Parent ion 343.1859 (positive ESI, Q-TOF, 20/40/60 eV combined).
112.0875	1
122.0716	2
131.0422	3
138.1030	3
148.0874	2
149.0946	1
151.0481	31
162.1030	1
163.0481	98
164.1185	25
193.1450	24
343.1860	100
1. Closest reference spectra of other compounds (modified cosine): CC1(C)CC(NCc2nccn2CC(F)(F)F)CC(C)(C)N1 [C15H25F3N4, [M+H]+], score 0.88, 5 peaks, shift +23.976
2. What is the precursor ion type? [M+H]+
3. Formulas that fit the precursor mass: C12H22F4N6O (-1.5 ppm), C15H21F3N6 (+1.9 ppm), C12H28ClFN6S (+5.1 ppm), C9H24ClFN10O (-6.1 ppm), C14H31O7P (-6.2 ppm); 43 CHNOPSFCl formulas within 10 ppm
4. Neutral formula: C15H21F3N6
5. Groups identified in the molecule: secondary amine, imidazole, trifluoromethyl
6. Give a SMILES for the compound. C(n1ccnc1CNC1CCc2nc(C(C)C)nn2C1)C(F)(F)F
